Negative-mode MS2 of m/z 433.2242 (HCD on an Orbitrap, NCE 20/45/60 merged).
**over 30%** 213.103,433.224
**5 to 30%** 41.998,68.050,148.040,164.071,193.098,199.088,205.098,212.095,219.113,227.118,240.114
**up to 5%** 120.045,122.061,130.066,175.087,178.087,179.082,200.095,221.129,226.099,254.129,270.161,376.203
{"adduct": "[M-H]-", "formula": "C25H30N4O3", "class": "Organic acids and derivatives > Carboxylic acids and derivatives", "smiles": "c1(C)ccc(C2=NC3(CCN(CC(=O)NCc4cccc(OC)c4)CC3)NC2=O)cc1C"}
